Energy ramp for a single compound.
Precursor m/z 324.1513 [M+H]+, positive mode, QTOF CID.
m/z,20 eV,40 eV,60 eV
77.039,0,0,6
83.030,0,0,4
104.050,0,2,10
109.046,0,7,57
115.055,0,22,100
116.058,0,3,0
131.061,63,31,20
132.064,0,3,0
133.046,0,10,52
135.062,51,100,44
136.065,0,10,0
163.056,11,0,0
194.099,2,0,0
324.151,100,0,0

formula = C19H18FN3O
smiles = CN(Cc1nc2ccccc2[nH]1)C(=O)C1(c2ccc(F)cc2)CC1
name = N-[(1H-1,3-benzodiazol-2-yl)methyl]-1-(4-fluorophenyl)-N-methylcyclopropane-1-carboxamide
